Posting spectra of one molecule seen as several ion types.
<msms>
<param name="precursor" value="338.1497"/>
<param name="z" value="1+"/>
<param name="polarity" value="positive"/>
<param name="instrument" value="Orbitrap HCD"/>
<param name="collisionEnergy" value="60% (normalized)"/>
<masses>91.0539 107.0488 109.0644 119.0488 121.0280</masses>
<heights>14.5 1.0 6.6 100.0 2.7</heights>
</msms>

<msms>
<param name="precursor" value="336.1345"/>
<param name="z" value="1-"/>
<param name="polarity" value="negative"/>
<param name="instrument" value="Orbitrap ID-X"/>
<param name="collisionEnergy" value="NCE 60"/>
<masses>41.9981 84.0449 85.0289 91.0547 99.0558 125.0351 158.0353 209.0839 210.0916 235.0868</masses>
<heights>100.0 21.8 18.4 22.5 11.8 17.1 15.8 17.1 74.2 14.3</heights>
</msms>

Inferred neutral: 337.1424 from 338.1497 as [M+H]+, 337.1418 from 336.1345 as [M-H]-
1. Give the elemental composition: C19H19N3O3
2. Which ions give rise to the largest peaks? from the [M+H]+ precursor, 119.0488 C8H7O+, 91.0539 C7H7+
3. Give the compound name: N-(4-{[2-(cyclopropylcarbonyl)hydrazino]carbonyl}phenyl)-2-methylbenzamide
4. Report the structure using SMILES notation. Cc1ccccc1C(=O)Nc1ccc(C(=O)NNC(=O)C2CC2)cc1
